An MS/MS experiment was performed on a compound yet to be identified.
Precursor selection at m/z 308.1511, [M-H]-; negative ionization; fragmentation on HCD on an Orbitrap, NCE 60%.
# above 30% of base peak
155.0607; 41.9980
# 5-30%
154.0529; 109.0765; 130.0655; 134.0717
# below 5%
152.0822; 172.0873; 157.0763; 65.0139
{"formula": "C17H19N5O", "smiles": "Cc1[nH]c2ccccc2c1C=NNC(=O)c1cc(C(C)C)[nH]n1", "name": "3-isopropyl-N'-[(2-methyl-1H-indol-3-yl)methylene]-1H-pyrazole-5-carbohydrazide"}
